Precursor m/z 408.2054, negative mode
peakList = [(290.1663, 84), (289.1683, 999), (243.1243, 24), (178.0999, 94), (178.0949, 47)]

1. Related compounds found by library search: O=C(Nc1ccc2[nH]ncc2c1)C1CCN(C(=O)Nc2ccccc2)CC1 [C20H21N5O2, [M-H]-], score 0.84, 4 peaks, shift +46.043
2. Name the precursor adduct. [M-H]-
3. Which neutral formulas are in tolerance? C18H35NO7S (-1.8 ppm), C15H32F4N3O3P (+2.3 ppm), C22H27N5O3 (+3.1 ppm), C16H31F4NO6 (+9.6 ppm); 65 CHNOPSFCl formulas within 10 ppm
4. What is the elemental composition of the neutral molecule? C22H27N5O3
5. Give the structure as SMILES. O=C(Nc1ccc(N2CCOCC2)nc1)C1CCN(C(=O)Nc2ccccc2)CC1
6. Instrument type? Bruker timsTOF Pro 2
7. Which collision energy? 40 eV
8. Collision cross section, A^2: 222.0
